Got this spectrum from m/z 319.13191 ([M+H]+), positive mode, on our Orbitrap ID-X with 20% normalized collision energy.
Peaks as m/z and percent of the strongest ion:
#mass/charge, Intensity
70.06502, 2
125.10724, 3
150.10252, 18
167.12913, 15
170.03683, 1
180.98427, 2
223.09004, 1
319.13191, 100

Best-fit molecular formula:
C16H19ClN4O
What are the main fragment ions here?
167.12913 C8H15N4+, 150.10252 C8H12N3+, 125.10724 C7H13N2+
Structure, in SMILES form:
CCn1nc(C)c(C=NNC(=O)Cc2ccc(Cl)cc2)c1C
